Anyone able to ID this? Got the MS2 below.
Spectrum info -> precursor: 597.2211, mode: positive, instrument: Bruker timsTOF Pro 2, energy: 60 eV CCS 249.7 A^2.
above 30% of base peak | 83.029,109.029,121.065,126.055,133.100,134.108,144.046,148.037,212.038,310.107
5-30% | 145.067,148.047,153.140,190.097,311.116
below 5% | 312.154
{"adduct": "[2M+Na]+", "formula": "C16H17NO4", "smiles": "Cc1cccc(C(CC(=O)O)NC(=O)c2ccc(C)o2)c1", "name": "3-[(5-methylfuran-2-yl)formamido]-3-(3-methylphenyl)propanoic acid"}
